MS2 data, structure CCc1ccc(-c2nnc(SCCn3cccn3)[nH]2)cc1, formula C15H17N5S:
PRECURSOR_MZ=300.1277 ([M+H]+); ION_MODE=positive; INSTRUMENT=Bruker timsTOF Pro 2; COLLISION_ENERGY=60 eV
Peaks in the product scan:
+++ [above 30% of base peak]:
117.058 132.081
++ [5-30%]:
77.040 90.047 103.055 104.052 116.051 217.068
